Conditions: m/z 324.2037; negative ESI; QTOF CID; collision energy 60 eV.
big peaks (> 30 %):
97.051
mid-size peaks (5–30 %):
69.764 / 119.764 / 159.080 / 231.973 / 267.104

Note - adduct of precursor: [M+HCOO]-
What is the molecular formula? C14H25N5O
Output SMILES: CCn1nncc1CNC(=O)NC1CC1CC(C)(C)C
